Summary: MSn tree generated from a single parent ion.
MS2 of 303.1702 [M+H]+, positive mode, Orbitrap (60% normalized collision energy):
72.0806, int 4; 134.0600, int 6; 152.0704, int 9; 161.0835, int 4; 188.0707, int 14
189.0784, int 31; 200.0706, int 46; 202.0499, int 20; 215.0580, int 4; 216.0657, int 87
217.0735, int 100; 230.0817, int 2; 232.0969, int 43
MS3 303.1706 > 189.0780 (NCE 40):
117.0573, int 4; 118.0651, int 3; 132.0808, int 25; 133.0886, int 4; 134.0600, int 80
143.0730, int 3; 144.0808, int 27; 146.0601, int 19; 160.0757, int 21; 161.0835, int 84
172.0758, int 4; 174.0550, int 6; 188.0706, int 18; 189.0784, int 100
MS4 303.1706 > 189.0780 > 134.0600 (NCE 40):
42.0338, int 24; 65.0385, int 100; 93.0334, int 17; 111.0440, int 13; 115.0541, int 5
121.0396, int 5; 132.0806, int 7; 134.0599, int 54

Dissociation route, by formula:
C17H23N2O3+ -(C6H12NO)-> C11H11NO2+
MolecularFormula: C17H22N2O3. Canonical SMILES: COc1ccc(OC)c2c(=O)c(CN3CCCC3)c(C)[nH]c12.
